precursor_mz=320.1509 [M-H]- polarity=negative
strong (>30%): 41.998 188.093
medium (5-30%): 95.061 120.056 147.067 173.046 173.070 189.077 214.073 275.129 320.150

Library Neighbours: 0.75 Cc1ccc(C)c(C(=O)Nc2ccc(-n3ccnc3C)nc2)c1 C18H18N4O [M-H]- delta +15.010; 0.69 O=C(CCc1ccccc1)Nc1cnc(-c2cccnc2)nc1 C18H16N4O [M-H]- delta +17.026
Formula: C18H19N5O
Precursor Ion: C18H18N5O-
Smiles: Cc1ccc(C)c(C(=O)Nc2cnc(-n3nc(C)cc3C)nc2)c1
Instrument: Orbitrap ID-X
Collision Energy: NCE 60%
